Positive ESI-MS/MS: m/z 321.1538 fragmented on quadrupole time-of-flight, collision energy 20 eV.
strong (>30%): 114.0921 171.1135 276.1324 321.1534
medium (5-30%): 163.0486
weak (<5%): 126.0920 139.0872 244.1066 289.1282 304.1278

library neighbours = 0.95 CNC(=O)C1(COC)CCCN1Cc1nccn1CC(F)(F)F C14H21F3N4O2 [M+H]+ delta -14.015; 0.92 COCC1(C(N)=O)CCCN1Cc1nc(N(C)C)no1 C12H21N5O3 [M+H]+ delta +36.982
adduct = [M+H]+
candidate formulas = C13H19F3N4O2 (+1.6 ppm), C14H24O8 (-1.9 ppm), C12H24ClF3N2O2 (-4.1 ppm), C8H20ClF3N8 (+4.3 ppm), C18H24O3S (+6.0 ppm); 35 CHNOPSFCl formulas within 10 ppm
formula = C13H19F3N4O2
precursor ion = C13H20F3N4O2+
fragments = 289.1282 C12H16F3N4O+, 276.1324 C12H17F3N3O+, 171.1135 C8H15N2O2+, 163.0486 C6H6F3N2+, 114.0921 C6H12NO+
smiles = O(C)CC1(C(N)=O)CCCN1Cc1nccn1CC(F)(F)F
